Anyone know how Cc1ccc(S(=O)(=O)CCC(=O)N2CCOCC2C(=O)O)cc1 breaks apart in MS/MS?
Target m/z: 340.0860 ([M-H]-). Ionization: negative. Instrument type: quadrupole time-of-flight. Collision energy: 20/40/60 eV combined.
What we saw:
{"ions": [[71.014, 5, "C3H3O2-"], [91.055, 9, "C7H7-"], [155.017, 100, "C7H7O2S-"], [184.061, 23, "C8H10NO4-"]]}
Ion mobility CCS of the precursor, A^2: 171.3
